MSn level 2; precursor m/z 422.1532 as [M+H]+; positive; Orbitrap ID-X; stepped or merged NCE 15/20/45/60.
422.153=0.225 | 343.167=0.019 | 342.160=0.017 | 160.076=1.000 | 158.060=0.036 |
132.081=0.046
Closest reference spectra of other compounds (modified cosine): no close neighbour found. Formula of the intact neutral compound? C23H23N3O3S. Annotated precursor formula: C23H24N3O3S+. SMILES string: CS(=O)(=O)N1CCCc2cc(C(=O)Nc3ccc(Cc4ccncc4)cc3)ccc21.
